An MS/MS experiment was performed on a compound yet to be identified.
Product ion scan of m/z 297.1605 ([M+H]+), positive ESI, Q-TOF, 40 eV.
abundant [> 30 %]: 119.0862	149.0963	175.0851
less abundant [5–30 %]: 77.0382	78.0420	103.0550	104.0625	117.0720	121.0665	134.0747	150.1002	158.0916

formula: C18H20N2O2
name: 6-{[1-(2-methoxy-5-methylphenyl)ethyl]amino}-2,3-dihydro-1H-isoindol-1-one
smiles: c12ccc(NC(C)c3cc(C)ccc3OC)cc1C(=O)NC2
